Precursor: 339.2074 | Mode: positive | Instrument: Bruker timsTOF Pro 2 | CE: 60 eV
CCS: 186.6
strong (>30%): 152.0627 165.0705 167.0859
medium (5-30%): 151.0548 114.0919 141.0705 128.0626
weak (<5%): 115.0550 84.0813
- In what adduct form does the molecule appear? [M+H]+
- Neutral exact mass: 338.1994
- Assign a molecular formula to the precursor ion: C21H27N2O2+
- Which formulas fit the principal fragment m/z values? 167.0859 C13H11+, 165.0705 C13H9+, 114.0919 C6H12NO+
- Composition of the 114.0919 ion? C6H12NO+
- Seeing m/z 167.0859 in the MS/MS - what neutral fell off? C8H16N2O2
- Top-ranked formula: C21H26N2O2
- What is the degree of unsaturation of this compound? 10
- Functional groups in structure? amide; alcohol; tertiary amine; benzene ring; piperidine
- Which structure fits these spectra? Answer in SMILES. CN(C(=O)CN1CCCC(O)C1)C(c1ccccc1)c1ccccc1
- Common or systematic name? N-(diphenylmethyl)-2-(3-hydroxypiperidin-1-yl)-N-methylacetamide
